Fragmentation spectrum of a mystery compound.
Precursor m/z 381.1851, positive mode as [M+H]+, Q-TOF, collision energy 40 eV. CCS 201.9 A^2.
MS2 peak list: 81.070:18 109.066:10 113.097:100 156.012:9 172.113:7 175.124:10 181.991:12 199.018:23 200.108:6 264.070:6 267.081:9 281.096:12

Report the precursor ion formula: C19H29N2O4S+
Formula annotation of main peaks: 281.096 C13H17N2O3S+, 181.991 C7H4NO3S+, 113.097 C7H13O+, 109.066 C7H9O+, 81.070 C6H9+
Which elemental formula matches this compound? C19H28N2O4S
Which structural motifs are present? amide, methoxy, sulfonamide, benzene ring
Canonical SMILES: c1cc(NC(=O)C2(OC)CCCCC2)ccc1S(=O)(=O)NC1CCCC1
